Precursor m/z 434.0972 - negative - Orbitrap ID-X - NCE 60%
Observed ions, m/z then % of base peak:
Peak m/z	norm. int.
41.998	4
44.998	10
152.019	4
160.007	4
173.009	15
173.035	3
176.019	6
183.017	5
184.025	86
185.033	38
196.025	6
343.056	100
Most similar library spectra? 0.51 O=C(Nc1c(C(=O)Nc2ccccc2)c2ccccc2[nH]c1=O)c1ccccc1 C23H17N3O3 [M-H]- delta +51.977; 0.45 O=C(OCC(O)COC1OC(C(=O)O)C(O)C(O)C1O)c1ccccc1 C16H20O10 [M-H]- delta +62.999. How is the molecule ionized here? [M+HCOO]-. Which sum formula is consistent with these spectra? C19H14F3N3O3. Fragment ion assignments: 185.033 C8H4F3N2-, 183.017 C8H2F3N2-, 41.998 CNO-. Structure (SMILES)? c1ccccc1C1(CO)C(=O)N(c2ccc(C#N)c(C(F)(F)F)c2)C(=O)N1C.
